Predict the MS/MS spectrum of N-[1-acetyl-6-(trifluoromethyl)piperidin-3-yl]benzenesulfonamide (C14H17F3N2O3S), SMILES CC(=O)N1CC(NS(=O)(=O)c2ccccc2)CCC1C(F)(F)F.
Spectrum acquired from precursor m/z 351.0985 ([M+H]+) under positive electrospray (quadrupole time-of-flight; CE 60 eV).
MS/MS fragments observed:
152.0688|100; 124.0375|24; 132.0625|18; 85.0455|17; 110.0217|13; 98.0220|13; 77.0392|12; 112.0565|9; 105.0517|9; 104.0315|5; 77.0208|5; 91.0358|5; 115.0363|4; 92.0501|3; 135.0425|2
Ion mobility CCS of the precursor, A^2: 178.9
